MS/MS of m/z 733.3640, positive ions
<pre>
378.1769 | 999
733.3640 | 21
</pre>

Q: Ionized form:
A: [2M+Na]+
Q: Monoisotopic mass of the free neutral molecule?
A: 355.1871
Q: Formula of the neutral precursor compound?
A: C18H24F3N3O
Q: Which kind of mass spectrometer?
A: Bruker timsTOF Pro 2
Q: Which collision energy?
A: 20 eV
Q: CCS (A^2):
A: 251.2
